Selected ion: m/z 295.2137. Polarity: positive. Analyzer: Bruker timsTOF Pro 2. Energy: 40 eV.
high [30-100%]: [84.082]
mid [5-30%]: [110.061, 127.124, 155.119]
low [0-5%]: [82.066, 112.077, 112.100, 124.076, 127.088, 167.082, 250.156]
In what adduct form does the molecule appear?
[M+H]+
Which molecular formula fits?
C15H26N4O2
Assigned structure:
Cc1noc(C)c1CCNC(=O)N1CCCC(N(C)C)C1
